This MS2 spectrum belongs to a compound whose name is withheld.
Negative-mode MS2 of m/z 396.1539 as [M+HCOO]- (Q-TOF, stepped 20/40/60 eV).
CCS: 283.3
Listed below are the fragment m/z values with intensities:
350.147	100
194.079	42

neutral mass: 351.1558
precursor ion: C19H21F3N3O3-
formula: C18H20F3N3O
smiles: O=C(NCc1ccc(-c2c[nH]cn2)cc1)C1CCC(C(F)(F)F)CC1
